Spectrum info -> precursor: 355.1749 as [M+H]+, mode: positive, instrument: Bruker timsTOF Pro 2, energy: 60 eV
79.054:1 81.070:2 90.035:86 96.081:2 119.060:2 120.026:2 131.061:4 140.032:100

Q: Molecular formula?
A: C17H21F3N4O
Q: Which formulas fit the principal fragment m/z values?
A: 140.032 C4H5F3NO+; 131.061 C8H7N2+
Q: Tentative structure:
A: CN(CC(F)(F)F)C(=O)N1CCCC(Cn2cnc3ccccc32)C1
